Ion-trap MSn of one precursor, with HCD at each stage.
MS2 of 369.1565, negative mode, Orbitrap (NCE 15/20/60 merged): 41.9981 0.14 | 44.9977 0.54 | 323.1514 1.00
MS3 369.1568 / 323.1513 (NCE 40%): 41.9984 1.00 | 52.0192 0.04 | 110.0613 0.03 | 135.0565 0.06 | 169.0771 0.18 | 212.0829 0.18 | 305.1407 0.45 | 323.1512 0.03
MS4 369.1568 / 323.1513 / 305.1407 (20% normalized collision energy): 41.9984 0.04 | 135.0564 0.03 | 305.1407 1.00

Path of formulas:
C19H21N4O4-, minus CH2O2 gives C18H19N4O2-, minus H2O gives C18H17N4O-
ADDUCT: [M+HCOO]-
FORMULA: C18H20N4O2
SMILES: c1cc(C(=O)NC2CCC(C(N)=O)C2)ccc1-c1ccc(C)nn1
